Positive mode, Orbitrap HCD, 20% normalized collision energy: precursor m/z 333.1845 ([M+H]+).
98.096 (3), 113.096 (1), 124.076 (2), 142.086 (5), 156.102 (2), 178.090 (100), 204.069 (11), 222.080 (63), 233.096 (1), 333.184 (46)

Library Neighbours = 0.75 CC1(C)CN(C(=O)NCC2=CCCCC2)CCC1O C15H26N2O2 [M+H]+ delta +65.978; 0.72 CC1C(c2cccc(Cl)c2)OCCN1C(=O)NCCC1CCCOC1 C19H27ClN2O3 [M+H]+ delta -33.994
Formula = C15H28N2O4S
Smiles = CS(=O)(=O)C1CCCN(C(=O)NCCC2CCOCC2)CC1
